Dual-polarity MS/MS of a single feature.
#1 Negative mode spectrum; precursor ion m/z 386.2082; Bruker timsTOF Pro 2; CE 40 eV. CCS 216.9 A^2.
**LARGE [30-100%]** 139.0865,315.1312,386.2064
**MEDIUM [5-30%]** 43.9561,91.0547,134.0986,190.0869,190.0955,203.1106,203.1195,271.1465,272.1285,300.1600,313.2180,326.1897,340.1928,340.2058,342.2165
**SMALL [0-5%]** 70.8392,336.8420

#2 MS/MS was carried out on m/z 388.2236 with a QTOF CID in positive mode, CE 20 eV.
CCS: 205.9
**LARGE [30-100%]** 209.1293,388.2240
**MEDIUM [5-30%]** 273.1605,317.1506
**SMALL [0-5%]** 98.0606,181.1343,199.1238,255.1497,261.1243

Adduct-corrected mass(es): 387.2155 from 386.2082 as [M-H]-; 387.2163 from 388.2236 as [M+H]+.
Best-fit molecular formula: C21H29N3O4. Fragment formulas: from the [M-H]- precursor, 340.2058 C20H26N3O2-, 326.1897 C19H24N3O2-, 313.2180 C19H27N3O-, 203.1195 C12H15N2O-, 190.0869 C11H12NO2-. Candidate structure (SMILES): C1CCC(C(=O)Nc2ccc(CC(C)C(=O)O)cc2)CN1C(=O)N1CCCC1. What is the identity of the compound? 2-methyl-3-{4-[1-(pyrrolidine-1-carbonyl)piperidine-3-amido]phenyl}propanoic acid.
